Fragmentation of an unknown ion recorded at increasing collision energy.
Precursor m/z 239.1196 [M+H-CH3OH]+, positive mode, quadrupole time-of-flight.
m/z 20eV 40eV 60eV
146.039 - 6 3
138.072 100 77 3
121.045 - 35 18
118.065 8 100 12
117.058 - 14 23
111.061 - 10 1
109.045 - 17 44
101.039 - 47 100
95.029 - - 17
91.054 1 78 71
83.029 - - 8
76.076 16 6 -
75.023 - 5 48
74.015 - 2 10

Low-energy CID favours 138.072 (C8H9FN+), whereas high-energy CID favours 101.039 (C8H5+).
{"fragments": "138.072 C8H9FN+; 121.045 C8H6F+; 118.065 C8H8N+; 117.058 C8H7N+; 111.061 C7H8F+; 109.045 C7H6F+; 101.039 C8H5+; 95.029 C6H4F+", "formula": "C13H19FN2O3", "smiles": "COC(CNC(=O)NC(C)CO)c1ccc(F)cc1"}
